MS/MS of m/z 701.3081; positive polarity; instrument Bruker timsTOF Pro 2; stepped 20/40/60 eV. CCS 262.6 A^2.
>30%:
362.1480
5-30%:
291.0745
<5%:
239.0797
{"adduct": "[2M+Na]+", "neutral_mass": "339.1583", "formula": "C19H21N3O3", "smiles": "C1CCCN1C(=O)c1ccccc1NC(=O)c1noc2c1CCCC2"}
